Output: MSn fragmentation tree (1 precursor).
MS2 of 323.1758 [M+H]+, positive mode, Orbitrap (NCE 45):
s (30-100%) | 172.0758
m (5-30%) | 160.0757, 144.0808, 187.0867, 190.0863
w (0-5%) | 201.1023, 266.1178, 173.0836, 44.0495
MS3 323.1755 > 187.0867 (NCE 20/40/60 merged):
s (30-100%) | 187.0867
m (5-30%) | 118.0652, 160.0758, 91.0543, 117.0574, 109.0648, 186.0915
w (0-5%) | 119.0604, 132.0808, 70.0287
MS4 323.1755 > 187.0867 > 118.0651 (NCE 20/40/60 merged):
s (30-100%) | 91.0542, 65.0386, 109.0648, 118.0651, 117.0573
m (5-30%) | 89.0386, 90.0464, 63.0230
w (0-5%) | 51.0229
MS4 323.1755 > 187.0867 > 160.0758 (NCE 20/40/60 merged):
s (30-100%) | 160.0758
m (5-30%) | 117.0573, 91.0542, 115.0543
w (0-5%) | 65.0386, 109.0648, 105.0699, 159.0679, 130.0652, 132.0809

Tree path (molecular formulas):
C20H23N2O2+ -(C9H12O)-> C11H11N2O+ -(C3H3NO)-> C8H8N+
C20H23N2O2+ -(C9H12O)-> C11H11N2O+ -(CHN)-> C10H10NO+
Question: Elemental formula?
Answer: C20H22N2O2
Question: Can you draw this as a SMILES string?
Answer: Cc1ccc2[nH]c(CNCCCOc3ccccc3)cc(=O)c2c1
